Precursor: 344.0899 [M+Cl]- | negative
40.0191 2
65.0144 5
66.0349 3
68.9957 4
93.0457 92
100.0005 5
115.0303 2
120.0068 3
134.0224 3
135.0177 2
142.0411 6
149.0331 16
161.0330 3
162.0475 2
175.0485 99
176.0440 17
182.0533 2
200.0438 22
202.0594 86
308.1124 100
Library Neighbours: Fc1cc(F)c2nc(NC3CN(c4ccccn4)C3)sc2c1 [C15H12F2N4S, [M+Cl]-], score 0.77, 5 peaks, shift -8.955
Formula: C14H14F3N5
Fragments: 308.1124 C14H13F3N5-, 202.0594 C8H7F3N3-, 200.0438 C8H5F3N3-, 175.0485 C7H6F3N2-, 93.0457 C5H5N2-
Smiles: Cc1nc(NC2CN(c3ccccn3)C2)cc(C(F)(F)F)n1
Instrument: Orbitrap ID-X, MSn scans merged into one pseudo-MS2
Collision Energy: merged NCE 15/20/40/60
